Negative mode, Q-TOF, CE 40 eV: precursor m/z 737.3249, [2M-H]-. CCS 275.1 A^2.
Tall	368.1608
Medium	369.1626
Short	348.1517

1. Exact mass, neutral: 369.1664
2. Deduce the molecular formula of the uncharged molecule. C18H22F3N3O2
3. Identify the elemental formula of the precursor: C36H43F6N6O4-
